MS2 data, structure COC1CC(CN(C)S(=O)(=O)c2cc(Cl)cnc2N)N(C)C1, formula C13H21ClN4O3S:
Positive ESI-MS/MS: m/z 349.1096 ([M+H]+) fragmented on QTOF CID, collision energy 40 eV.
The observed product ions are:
79.0547   4 / 80.0505   3 / 81.0577   9 / 82.0657   17 / 84.0812   3 / 85.0654   4 / 94.0656   11 / 96.0814   43 / 97.0768   4 / 100.0761   4 / 113.0835   3 / 114.0918   23 / 127.0063   4 / 128.1077   100 / 155.1186   2 / 190.9679   2
